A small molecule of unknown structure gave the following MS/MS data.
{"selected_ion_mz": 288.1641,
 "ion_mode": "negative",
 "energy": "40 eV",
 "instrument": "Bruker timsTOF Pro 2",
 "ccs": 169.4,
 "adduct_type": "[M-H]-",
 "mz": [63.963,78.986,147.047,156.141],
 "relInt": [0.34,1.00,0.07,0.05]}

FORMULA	C14H27NO3S
SMILES	CCC(CC)(CC)NC(=O)CS(=O)(=O)C1CCCC1
